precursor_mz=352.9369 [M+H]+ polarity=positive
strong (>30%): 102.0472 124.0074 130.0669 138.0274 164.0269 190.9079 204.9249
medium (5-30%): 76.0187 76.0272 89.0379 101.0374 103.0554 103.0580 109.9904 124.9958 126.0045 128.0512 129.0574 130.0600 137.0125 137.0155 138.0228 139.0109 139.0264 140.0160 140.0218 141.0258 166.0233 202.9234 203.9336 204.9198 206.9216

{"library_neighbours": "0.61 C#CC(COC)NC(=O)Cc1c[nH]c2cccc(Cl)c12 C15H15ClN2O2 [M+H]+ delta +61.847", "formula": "C10H10BrClN2O3S", "groups": "amide, sulfonamide, benzene ring, aryl chloride, aryl bromide", "name": "1-(5-bromo-2-chlorobenzenesulfonamido)cyclopropane-1-carboxamide", "smiles": "NC(=O)C1(NS(=O)(=O)c2cc(Br)ccc2Cl)CC1", "instrument": "Bruker timsTOF Pro 2", "collision_energy": "60 eV", "ccs": "164.9"}
